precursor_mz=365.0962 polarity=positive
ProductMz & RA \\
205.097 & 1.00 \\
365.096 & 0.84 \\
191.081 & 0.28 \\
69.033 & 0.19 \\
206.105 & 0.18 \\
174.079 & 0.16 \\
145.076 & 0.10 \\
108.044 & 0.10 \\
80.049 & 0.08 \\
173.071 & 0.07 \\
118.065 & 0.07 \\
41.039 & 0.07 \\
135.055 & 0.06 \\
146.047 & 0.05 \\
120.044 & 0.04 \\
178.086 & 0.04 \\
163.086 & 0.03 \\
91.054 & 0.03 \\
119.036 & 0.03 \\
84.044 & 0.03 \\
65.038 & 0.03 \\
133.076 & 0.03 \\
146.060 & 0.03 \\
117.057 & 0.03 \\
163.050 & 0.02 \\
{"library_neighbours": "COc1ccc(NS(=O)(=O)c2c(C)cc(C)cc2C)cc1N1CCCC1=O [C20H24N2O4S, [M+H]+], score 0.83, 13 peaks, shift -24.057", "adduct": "[M+H]+", "candidate_formulas": "C12H15ClF6N4 (-0.1 ppm), C17H17FN2O4S (-1.1 ppm), C18H10F2N6O (+1.4 ppm), C12H26ClO6PS (+3.6 ppm); 73 CHNOPSFCl formulas within 5 ppm", "formula": "C17H17FN2O4S", "fragments": "206.105 C11H14N2O2+, 205.097 C11H13N2O2+, 191.081 C10H11N2O2+, 174.079 C10H10N2O+, 173.071 C10H9N2O+, 145.076 C9H9N2+, 118.065 C8H8N+, 69.033 C4H5O+", "smiles": "COc1ccc(NS(=O)(=O)c2ccccc2F)cc1N1CCCC1=O", "instrument": "Orbitrap ID-X, MSn scans merged into one pseudo-MS2", "collision_energy": "merged NCE 20/30/40/45/60"}
